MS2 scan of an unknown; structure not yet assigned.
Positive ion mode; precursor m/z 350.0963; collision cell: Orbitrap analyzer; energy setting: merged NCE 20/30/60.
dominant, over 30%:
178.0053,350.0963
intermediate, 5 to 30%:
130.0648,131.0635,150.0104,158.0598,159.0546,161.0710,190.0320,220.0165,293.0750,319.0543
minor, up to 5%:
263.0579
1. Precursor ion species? [M+H]+
2. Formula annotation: C19H15N3O2S
3. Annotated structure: Cn1c(SCc2cc(=O)[nH]c3ccccc23)nc2ccccc2c1=O
